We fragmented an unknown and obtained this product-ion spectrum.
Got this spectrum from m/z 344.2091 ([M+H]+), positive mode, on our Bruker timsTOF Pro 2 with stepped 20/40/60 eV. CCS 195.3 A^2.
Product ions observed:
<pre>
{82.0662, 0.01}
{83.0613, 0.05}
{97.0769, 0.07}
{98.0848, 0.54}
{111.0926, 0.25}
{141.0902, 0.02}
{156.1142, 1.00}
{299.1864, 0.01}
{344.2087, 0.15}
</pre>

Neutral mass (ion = [M+H]+): 344.2091 - 1.0073 = 343.2018 Da.
Of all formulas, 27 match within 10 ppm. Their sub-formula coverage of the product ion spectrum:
C15H26FN5O3 -0.4 ppm, 100%
C16H30N3O3P -1.9 ppm, 100%
C17H30ClN3O2 -2.4 ppm, 100%
C18H25N5O2 +2.9 ppm, 100%
C13H25F4N5O +6.7 ppm, 100%
Parsimony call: C18H25N5O2 (+2.9 ppm, RDBE 9) beats C15H26FN5O3, which covers the fragments equally but needs more heteroatom kinds.
Assign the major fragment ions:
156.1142 C7H14N3O+, loss of C11H12N2O
111.0926 C6H11N2+, loss of C12H15N3O2
98.0848 C5H10N2+, loss of C13H16N3O2
97.0769 C5H9N2+, loss of C13H17N3O2
83.0613 C4H7N2+, loss of C14H19N3O2
Formula C18H25N5O2 - structure CC(C)c1ccc(-c2noc(CN3CCN(CC(N)=O)CC3)n2)cc1.
